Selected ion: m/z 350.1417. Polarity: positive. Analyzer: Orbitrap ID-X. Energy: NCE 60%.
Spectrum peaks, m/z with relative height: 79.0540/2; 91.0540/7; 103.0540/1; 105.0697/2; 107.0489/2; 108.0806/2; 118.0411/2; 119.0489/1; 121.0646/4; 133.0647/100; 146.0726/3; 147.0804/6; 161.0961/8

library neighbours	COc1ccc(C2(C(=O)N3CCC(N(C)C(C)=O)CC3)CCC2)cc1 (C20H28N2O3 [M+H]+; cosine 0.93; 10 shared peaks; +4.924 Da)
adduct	[M+H]+
neutral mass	349.1348
candidate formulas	C11H18ClF2N9 (+0.7 ppm), C18H23NO4S (-1.0 ppm), C19H16FN5O (+1.5 ppm), C10H25ClFN5O3S (-1.8 ppm), C10H22ClF2N5O4 (+4.5 ppm); 33 CHNOPSFCl formulas within 5 ppm
formula	C18H23NO4S
precursor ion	C18H24NO4S+
fragments	161.0961 C11H13O+, 147.0804 C10H11O+, 133.0647 C9H9O+, 121.0646 C8H9O+, 91.0540 C7H7+
rdbe	8
smiles	COc1ccc(C2(C(=O)N3CC4CCS(=O)(=O)C4C3)CCC2)cc1
